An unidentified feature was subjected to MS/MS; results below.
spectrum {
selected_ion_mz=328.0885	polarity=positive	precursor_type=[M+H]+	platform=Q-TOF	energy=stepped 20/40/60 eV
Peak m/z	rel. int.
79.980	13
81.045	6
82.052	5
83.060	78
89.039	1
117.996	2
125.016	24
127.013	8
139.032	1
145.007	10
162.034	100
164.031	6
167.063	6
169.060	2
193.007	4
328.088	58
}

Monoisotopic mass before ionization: 327.0808. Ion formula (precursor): C14H19ClN3O2S+. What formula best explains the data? C14H18ClN3O2S. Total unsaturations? 7. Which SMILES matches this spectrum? CC(C)C(NS(=O)(=O)c1cnn(C)c1)c1ccc(Cl)cc1.
